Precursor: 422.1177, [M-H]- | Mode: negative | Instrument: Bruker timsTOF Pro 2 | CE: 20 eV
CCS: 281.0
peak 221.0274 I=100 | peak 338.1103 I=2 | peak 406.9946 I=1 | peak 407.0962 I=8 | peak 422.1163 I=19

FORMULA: C22H21N3O4S
FRAGMENTS: 407.0962 C21H17N3O4S-, 221.0274 C11H9O3S-
SMILES: c1(=O)c(NS(=O)(=O)c2ccc(OC)c3ccccc23)c(C)n(C)n1-c1ccccc1
NAME: N-(1,5-dimethyl-3-oxo-2-phenyl-2,3-dihydro-1H-pyrazol-4-yl)-4-methoxynaphthalene-1-sulfonamide
